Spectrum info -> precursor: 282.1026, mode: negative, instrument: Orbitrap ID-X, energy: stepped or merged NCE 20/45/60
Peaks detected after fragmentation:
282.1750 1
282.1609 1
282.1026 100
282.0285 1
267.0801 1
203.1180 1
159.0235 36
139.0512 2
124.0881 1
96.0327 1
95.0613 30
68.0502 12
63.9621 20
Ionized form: [M-H]-. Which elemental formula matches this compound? C11H17N5O2S. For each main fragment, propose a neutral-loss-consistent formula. 159.0235 C5H7N2O2S-, 95.0613 C5H7N2-, 63.9621 O2S-. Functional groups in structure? sulfonamide, pyrazole. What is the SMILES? CCc1nn(C)cc1NS(=O)(=O)c1c(C)cnn1C. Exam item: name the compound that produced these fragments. N-(3-ethyl-1-methyl-1H-pyrazol-4-yl)-1,4-dimethyl-1H-pyrazole-5-sulfonamide.
